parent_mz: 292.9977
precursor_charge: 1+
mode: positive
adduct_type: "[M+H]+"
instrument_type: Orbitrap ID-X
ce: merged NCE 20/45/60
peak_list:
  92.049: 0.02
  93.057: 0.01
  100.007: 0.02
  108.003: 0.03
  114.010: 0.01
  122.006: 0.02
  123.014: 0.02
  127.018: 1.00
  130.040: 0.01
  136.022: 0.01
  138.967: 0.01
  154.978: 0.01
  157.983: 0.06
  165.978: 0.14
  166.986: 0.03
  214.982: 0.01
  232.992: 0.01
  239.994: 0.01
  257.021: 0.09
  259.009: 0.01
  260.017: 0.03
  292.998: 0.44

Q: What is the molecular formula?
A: C13H9ClN2S2
Q: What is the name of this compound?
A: 4-(benzo[d]thiazol-2-ylthio)-3-chloroaniline
Q: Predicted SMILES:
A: Clc1cc(N)ccc1Sc1nc2ccccc2s1
